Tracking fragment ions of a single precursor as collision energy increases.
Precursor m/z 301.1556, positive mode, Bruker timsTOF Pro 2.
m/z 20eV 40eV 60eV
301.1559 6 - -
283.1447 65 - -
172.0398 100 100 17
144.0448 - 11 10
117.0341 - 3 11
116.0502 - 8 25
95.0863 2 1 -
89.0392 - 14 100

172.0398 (C10H6NO2+) rules the low-energy spectrum, and 89.0392 (C7H5+) rules the high-energy one.
- Which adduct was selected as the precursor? [M+H]+
- Key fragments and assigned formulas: 283.1447 C17H19N2O2+, 172.0398 C10H6NO2+, 144.0448 C9H6NO+, 117.0341 C8H5O+, 116.0502 C8H6N+, 89.0392 C7H5+
- Elemental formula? C17H20N2O3
- Translate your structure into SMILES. CC1(O)CCCN(C(=O)c2ccc(-c3cnco3)cc2)CC1
